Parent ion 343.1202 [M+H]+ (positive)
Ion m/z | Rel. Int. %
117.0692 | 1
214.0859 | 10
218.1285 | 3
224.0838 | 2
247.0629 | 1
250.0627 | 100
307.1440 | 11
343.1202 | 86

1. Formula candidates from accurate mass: C17H15FN4O3 (+0.3 ppm), C19H19ClN2O2 (-1.7 ppm), C20H14N4O2 (+3.6 ppm), C12H24ClFN4S2 (+4.2 ppm), C9H22N6O4S2 (-4.3 ppm); 38 CHNOPSFCl formulas within 5 ppm
2. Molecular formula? C19H19ClN2O2
3. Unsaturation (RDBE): 11
4. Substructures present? amide; benzene ring; aryl chloride
5. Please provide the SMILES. O=C(Nc1ccccc1)c1ccc(Cl)c(NC(=O)C2CCCC2)c1
6. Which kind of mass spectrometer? Orbitrap ID-X
7. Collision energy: NCE 20%
